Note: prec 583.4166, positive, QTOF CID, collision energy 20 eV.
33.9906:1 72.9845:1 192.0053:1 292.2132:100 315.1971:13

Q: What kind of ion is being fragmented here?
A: [2M+H]+
Q: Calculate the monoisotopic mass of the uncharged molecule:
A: 291.2059
Q: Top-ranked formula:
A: C15H25N5O
